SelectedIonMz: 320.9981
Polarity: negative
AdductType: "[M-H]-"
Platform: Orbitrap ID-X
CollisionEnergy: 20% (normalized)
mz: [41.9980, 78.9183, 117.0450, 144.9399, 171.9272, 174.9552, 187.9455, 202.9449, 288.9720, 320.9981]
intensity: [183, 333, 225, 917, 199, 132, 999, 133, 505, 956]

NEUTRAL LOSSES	CH4O (methanol) to 288.9720
FORMULA	C12H11BrN4O2
SMILES	COc1ccccc1C=NNC(=O)c1[nH]ncc1Br
